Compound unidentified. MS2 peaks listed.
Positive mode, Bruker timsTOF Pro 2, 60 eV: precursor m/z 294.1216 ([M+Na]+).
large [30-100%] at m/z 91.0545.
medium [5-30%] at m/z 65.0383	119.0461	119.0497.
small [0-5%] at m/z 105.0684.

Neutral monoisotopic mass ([M+Na]+): 294.1216 - 22.9892 = 271.1324 Da
Elemental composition C15H17N3O2 (+1.1 ppm, RDBE 9), picked from 20 formulas within 10 ppm.
Explaining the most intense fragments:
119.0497 C8H7O+, loss of C7H10N3NaO
119.0461 C6H8NaO+, loss of C9H9N3O
91.0545 C7H7+, loss of C8H10N3NaO2
65.0383 C5H5+, loss of C10H12N3NaO2
Which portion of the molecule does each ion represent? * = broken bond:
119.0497 *C(=O)c1ccc(C)cc1
91.0545 *c1ccc(C)cc1
Result: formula C15H17N3O2, SMILES Cc1ccc(C(=O)N2CCCCC2c2ncon2)cc1
